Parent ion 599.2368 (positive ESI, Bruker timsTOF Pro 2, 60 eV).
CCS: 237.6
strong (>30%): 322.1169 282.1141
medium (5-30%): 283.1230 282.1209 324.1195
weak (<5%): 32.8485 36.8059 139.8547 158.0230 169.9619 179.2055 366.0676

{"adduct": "[2M+H]+", "neutral_mass": "299.1158", "precursor_ion": "C34H35N2O8+", "fragments": "282.1141 C17H16NO3+; 158.0230 C9H4NO2+", "formula": "C17H17NO4", "rdbe": "10", "groups": "carboxylic acid; amide; phenol; benzene ring", "name": "5-[2-(4-hydroxyphenyl)acetamido]-2,4-dimethylbenzoic acid", "smiles": "Cc1cc(C)c(C(=O)O)cc1NC(=O)Cc1ccc(O)cc1"}
